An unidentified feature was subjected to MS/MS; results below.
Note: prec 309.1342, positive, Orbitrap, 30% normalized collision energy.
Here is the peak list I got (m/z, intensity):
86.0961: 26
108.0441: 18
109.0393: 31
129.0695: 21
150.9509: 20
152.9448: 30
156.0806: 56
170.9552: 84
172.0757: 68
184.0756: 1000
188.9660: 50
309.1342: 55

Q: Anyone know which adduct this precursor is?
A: [M+H]+
Q: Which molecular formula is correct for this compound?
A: C17H16N4O2
Q: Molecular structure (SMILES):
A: Cn1nccc1C(=O)NCc1cccnc1Oc1ccccc1
Q: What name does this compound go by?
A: 1-METHYL-N-[(2-PHENOXYPYRIDIN-3-YL)METHYL]-1H-PYRAZOLE-5-CARBOXAMIDE
